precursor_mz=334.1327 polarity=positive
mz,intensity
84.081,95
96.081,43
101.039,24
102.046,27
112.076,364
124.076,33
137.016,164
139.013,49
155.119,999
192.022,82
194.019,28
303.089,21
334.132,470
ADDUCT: [M+H]+
FORMULA: C17H20ClN3O2
PRECURSOR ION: C17H21ClN3O2+
FRAGMENTS: 155.119 C8H15N2O+; 112.076 C6H10NO+; 84.081 C5H10N+
GROUPS: amide, tertiary amine, benzene ring, piperidine, aryl chloride
SMILES: CNC(=O)C1CCCN(Cc2ncc(-c3ccccc3Cl)o2)C1
NAME: 1-{[5-(2-chlorophenyl)-1,3-oxazol-2-yl]methyl}-N-methylpiperidine-3-carboxamide
INSTRUMENT: Bruker timsTOF Pro 2
COLLISION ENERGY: 20/40/60 eV combined
CCS: 179.7
